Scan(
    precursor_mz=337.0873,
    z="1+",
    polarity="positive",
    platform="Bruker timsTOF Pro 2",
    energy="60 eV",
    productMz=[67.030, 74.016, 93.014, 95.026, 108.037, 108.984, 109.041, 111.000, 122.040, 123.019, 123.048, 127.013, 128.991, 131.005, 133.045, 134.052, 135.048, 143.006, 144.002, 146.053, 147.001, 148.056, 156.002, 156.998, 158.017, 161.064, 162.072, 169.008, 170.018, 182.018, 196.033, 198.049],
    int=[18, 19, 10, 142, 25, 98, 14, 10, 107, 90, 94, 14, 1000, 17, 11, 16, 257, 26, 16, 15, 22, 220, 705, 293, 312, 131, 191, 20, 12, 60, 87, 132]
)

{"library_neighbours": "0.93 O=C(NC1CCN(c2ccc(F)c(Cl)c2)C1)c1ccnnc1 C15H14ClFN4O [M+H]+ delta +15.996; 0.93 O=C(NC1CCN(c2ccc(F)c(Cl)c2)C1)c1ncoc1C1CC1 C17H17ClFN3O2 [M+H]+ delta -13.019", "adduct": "[M+H]+", "neutral_mass": "336.0789", "candidate_formulas": "C15H14ClFN4O2 (+3.2 ppm), C18H12F4O2 (+8.0 ppm), C12H14F2N2O7 (+9.3 ppm); 103 CHNOPSFCl formulas within 10 ppm", "formula": "C15H14ClFN4O2", "smiles": "O=C(NC1CCN(c2ccc(Cl)c(F)c2)C1)c1ccc(=O)[nH]n1"}
